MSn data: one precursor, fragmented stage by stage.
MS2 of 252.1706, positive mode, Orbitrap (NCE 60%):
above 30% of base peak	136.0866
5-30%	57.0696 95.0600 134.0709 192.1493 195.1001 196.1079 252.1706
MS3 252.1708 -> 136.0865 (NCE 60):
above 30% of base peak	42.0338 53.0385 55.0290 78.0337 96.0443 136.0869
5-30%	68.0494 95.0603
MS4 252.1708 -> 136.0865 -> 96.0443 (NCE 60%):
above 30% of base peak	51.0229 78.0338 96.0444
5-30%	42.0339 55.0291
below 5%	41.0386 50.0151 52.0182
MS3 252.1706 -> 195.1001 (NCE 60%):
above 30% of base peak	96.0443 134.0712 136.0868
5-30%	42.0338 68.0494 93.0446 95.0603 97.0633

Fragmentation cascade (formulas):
C13H22N3O2+ -(C6H12O2)-> C7H10N3+
C13H22N3O2+ -(C4H9)-> C9H13N3O2+
What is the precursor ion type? [M+H]+. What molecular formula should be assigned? C13H21N3O2. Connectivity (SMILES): COC(=O)C1CCn2c(nnc2CC(C)(C)C)C1.
